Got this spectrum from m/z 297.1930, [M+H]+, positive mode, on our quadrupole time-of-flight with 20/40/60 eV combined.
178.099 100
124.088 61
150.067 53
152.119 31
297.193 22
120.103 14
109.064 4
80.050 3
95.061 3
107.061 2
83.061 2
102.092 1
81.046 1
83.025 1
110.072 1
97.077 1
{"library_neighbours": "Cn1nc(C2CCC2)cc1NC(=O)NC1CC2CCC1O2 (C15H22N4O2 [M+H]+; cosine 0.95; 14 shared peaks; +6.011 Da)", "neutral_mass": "296.1848", "candidate_formulas": "C12H29N2O4P (-2.6 ppm), C14H24N4O3 (+3.0 ppm), C13H29ClN2O3 (-3.2 ppm), C12H26F2N4S (+3.7 ppm); 13 CHNOPSFCl formulas within 10 ppm", "formula": "C14H24N4O3", "precursor_ion": "C14H25N4O3+", "fragments": "178.099 C9H12N3O+; 150.067 C7H8N3O+; 124.088 C6H10N3+", "smiles": "COCCC(CO)NC(=O)Nc1cc(C2CCC2)nn1C"}
